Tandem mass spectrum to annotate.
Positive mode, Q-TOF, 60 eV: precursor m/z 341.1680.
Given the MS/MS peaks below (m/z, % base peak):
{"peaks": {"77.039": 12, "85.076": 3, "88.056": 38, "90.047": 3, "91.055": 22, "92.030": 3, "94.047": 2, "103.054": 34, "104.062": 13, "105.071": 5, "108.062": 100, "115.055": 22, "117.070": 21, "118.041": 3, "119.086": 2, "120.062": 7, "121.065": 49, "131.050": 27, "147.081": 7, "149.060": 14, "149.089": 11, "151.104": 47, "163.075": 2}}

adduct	[M+H]+
formula	C17H22F2N2O3
smiles	COC(=O)c1ccc(CCC(=O)N2CCN(CC(F)F)CC2)cc1
name	methyl 4-{3-[4-(2,2-difluoroethyl)piperazin-1-yl]-3-oxopropyl}benzoate
